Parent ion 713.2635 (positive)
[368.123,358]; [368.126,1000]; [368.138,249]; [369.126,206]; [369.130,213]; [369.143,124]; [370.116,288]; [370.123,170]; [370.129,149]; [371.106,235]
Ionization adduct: [2M+Na]+. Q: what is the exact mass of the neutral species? 345.1356. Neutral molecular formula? C17H20ClN5O. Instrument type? Bruker timsTOF Pro 2. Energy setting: 20/40 eV combined. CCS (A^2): 260.6.
